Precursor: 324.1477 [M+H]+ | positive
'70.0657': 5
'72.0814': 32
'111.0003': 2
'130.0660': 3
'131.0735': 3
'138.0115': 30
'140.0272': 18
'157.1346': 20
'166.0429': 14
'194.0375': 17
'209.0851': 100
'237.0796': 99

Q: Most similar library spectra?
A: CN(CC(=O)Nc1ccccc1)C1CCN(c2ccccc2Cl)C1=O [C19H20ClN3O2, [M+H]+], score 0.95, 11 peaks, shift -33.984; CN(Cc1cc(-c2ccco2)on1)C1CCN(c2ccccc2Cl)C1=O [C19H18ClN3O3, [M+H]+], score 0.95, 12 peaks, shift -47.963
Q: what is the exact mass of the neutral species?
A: 323.1401
Q: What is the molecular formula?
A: C16H22ClN3O2
Q: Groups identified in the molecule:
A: amide; lactam; tertiary amine; benzene ring; aryl chloride
Q: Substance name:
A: 2-{[1-(2-chlorophenyl)-2-oxopyrrolidin-3-yl](methyl)amino}-N-(propan-2-yl)acetamide
Q: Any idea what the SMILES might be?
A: CC(C)NC(=O)CN(C)C1CCN(c2ccccc2Cl)C1=O
Q: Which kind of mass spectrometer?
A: Bruker timsTOF Pro 2
Q: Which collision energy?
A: 40 eV
Q: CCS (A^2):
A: 176.5
